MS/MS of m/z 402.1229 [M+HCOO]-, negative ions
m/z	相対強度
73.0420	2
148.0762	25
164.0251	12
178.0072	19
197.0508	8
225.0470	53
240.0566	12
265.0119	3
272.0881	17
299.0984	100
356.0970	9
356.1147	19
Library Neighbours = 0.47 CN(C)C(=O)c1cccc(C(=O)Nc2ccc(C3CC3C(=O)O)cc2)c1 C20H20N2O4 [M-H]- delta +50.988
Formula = C19H20ClN3O2
Fragments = 356.1147 C19H19ClN3O2-; 299.0984 C17H16ClN2O-; 225.0470 C15H10Cl-; 178.0072 C9H5ClNO-; 148.0762 C9H10NO-
Neutral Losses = CH2O2 (formic acid from the adduct) to 356.1147
Smiles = NCC(=O)NCC(=O)N1Cc2cc(Cl)ccc2CC1c1ccccc1
Instrument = Bruker timsTOF Pro 2
Collision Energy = 40 eV
Ccs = 191.6
